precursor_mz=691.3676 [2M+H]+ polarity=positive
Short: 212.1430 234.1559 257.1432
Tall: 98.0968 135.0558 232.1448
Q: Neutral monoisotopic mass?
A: 345.1801
Q: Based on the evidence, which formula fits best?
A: C17H23N5O3
Q: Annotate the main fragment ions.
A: 232.1448 C13H18N3O+, 135.0558 C7H7N2O+, 98.0968 C6H12N+
Q: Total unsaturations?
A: 9
Q: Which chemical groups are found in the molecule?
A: amide; methoxy; pyrazole
Q: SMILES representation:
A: C1CC1c1cc(C(=O)N2CCCCCC2c2noc(COC)n2)n[nH]1
Q: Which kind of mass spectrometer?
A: Bruker timsTOF Pro 2
Q: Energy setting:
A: 60 eV
Q: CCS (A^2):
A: 269.7
